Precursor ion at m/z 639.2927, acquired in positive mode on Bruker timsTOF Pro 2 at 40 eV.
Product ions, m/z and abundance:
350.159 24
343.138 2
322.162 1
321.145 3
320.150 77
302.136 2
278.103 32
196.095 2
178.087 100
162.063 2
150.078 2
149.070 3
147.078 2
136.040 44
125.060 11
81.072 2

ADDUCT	[2M+H]+
FORMULA	C17H21NO5
GROUPS	carboxylic acid; amide; benzene ring
SMILES	CC(C)Oc1ccc(C(=O)O)cc1NC(=O)C1CC2CCC1O2
